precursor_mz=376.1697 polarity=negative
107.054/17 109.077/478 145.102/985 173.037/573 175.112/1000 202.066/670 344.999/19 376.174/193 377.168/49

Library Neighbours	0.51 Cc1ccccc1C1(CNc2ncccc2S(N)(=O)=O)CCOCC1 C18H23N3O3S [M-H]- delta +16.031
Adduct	[M-H]-
Candidate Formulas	C18H29ClFNO4 (+0.2 ppm), C19H27N3O3S (-0.9 ppm), C14H30F3N3OS2 (-3.3 ppm), C16H29Cl2N5O (+5.5 ppm); 69 CHNOPSFCl formulas within 10 ppm
Formula	C19H27N3O3S
Fragments	202.066 C7H12N3O2S-, 175.112 C12H15O-, 145.102 C11H13-, 109.077 C6H9N2-
Smiles	Cc1ccccc1C1(CNS(=O)(=O)c2c(C)nn(C)c2C)CCOCC1
Instrument	Bruker timsTOF Pro 2
Collision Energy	40 eV
Ccs	189.7
